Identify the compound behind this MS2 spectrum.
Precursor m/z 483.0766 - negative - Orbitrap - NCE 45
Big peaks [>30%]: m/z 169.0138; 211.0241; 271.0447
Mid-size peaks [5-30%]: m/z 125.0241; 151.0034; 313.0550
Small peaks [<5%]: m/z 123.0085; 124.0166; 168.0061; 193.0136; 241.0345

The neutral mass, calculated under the [M-H]- assumption, is 483.0766 + 1.0073 = 484.0839 Da.
Note: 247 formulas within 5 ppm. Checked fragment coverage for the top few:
C21H21FO10S -0.1 ppm, 100%
C17H12N10O8 -0.2 ppm, 100%
C20H20O14 -3.0 ppm, 100%
Equal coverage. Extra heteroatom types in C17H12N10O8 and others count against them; C20H20O14 stands (-3.0 ppm, RDBE 11).
Candidate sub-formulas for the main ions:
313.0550 C13H13O9-, loss of C7H6O5
271.0447 C11H11O8-, loss of C9H8O6
211.0241 C9H7O6-, loss of C11H12O8
169.0138 C7H5O5-, loss of C13H14O9; gallate
168.0061 C7H4O5-, loss of C13H15O9
151.0034 C7H3O4-, loss of C13H16O10
125.0241 C6H5O3-, loss of C14H14O11
Correct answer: O=C(OCC1OC(OC(=O)c2cc(O)c(O)c(O)c2)C(O)C(O)C1O)c1cc(O)c(O)c(O)c1 with formula C20H20O14
Detected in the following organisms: Phyllanthus emblica, Terminalia chebula and 6 more
